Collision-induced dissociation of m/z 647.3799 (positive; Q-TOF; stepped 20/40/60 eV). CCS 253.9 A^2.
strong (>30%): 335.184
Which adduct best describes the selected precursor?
[2M+Na]+
Determine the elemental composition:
C18H24N4O
